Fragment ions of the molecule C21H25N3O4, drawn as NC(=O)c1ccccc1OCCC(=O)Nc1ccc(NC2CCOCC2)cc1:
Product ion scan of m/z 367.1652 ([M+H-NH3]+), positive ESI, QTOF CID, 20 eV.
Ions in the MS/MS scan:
121.029|14 163.087|9 175.039|67 192.125|2 192.128|2 229.091|3 229.098|12 229.133|17 230.094|2 247.144|33 248.143|2 283.107|34 295.145|29 313.155|100 367.165|19
